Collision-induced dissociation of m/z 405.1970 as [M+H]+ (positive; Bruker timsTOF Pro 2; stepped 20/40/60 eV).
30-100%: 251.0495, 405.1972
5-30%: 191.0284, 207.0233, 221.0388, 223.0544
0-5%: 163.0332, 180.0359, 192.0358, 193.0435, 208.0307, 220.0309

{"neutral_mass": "404.1882", "precursor_ion": "C20H29N4O3S+", "fragments": "193.0435 C9H9N2OS+; 192.0358 C9H8N2OS+; 191.0284 C9H7N2OS+", "formula": "C20H28N4O3S", "rdbe": "9", "groups": "amide, methoxy, tertiary amine, piperidine, pyrrolidine, thiophene, pyrimidine", "smiles": "COCc1nc(OC)c2c(C)c(C(=O)N3CCC4(CCCN4C)CC3)sc2n1"}
